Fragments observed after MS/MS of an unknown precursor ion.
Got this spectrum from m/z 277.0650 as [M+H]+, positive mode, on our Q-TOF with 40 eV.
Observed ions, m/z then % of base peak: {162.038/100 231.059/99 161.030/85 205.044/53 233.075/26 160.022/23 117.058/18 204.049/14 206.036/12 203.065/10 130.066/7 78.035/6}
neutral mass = 276.0569
neutral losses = CO2 (carbon dioxide) to 233.075; CH2O2 (formic acid (or H2O + CO)) to 231.059
formula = C13H12N2O3S
smiles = c1(-c2cccnc2)ccc(C(=O)NC(C)C(=O)O)s1
